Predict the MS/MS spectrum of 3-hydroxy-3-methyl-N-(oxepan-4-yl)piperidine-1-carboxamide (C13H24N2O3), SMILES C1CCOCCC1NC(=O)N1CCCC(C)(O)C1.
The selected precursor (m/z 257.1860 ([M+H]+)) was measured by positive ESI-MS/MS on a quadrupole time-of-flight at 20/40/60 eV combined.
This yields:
(98.097 100)
(239.176 32)
(257.186 28)
(142.087 15)
(116.108 14)
(70.066 12)
(124.077 11)
(81.070 9)
(96.045 7)
(79.055 4)
(141.103 4)
(96.081 3)
(99.081 3)
(83.073 3)
(82.066 2)
Ion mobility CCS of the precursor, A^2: 157.4
